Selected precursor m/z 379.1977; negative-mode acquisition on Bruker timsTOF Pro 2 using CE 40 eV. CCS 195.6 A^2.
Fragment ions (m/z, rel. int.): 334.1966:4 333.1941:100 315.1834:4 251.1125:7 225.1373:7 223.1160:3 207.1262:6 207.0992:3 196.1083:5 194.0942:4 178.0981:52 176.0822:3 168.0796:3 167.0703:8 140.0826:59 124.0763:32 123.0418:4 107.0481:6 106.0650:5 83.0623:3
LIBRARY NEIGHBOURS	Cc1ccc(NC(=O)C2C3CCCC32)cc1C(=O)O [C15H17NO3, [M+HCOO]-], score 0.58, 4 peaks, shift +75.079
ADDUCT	[M+HCOO]-
NEUTRAL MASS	334.2005
CANDIDATE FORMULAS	C10H23FN10O2 (+1.6 ppm), C17H26N4O3 (-3.0 ppm), C16H31ClN2O3 (-8.4 ppm); 21 CHNOPSFCl formulas within 10 ppm
FORMULA	C17H26N4O3
FRAGMENTS	333.1941 C17H25N4O3-; 178.0981 C9H12N3O-; 140.0826 C6H10N3O-
GROUPS	amide, alcohol
SMILES	Cn1nc(C2CC(O)C(CNC(=O)C=C3CCCC3)C2)n(C)c1=O
